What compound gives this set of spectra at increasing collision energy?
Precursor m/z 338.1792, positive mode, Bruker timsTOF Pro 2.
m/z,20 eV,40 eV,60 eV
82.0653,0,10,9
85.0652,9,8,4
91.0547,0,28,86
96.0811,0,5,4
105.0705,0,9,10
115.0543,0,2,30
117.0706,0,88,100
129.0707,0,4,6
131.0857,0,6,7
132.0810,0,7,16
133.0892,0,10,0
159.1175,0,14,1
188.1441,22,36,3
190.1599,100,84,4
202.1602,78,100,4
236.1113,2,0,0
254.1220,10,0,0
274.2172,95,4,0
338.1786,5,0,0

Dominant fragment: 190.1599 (C13H20N+) at low energy, 117.0706 (C9H9+) at high energy.
{"adduct": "[M+H]+", "formula": "C18H27NO3S", "smiles": "C1(CC)CN(S(=O)(=O)C2CCOCC2)CCC1c1ccccc1"}
